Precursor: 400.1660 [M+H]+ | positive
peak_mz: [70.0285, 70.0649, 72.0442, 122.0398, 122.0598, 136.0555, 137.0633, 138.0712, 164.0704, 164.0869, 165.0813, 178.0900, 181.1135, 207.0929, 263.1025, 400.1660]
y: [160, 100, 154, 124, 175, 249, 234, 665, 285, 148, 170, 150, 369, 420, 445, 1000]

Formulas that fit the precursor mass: C17H27ClN5O2P (-0.9 ppm), C21H22FN3O4 (-1.8 ppm), C10H23F5N7O2P (+4.1 ppm); 57 CHNOPSFCl formulas within 5 ppm
What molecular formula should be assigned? C21H22FN3O4
Annotated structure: CC1(C)Oc2ccc(NC(=O)C(=O)N3CCN(c4ccc(F)cc4)CC3)cc2O1
Which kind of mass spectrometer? Orbitrap ID-X, MSn scans merged into one pseudo-MS2
Collision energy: merged NCE 15/20/40/60
